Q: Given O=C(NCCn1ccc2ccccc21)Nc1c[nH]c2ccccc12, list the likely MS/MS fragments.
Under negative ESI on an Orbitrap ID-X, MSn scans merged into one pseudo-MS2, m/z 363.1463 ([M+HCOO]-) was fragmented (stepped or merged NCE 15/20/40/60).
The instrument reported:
# MAJOR, over 30%
131.0613 [C8H7N2-], 317.1406 [C19H17N4O-]
# MODERATE, 5 to 30%
117.0457, 331.1199
# MINOR, up to 5%
116.0504 [C8H6N-], 145.0402
